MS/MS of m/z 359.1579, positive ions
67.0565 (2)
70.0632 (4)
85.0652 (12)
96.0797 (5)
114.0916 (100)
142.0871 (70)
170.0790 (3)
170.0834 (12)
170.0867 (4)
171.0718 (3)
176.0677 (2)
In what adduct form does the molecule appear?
[M+H]+
Computed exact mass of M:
358.1504
Which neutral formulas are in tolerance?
C17H21F3N2O3 (+0.5 ppm), C12H22ClF3N6O (+2.9 ppm), C15H18F4N6 (-6.4 ppm), C15H23FN4O3S (+8.7 ppm), C12H28Cl2N6S (+9.2 ppm); 72 CHNOPSFCl formulas within 10 ppm
Candidate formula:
C17H21F3N2O3
What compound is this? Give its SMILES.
Cc1cc(C(F)(F)F)ccc1CNC(=O)CN1CCCCC(O)C1=O
Instrument:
Bruker timsTOF Pro 2
Which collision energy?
40 eV
CCS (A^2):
186.6
